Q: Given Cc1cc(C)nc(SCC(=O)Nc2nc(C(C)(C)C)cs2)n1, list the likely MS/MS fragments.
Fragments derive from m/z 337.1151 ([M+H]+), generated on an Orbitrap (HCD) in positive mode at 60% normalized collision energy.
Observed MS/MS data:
- up to 5%: 95.073
- 5 to 30%: 94.065 157.079 181.043
- over 30%: 153.048
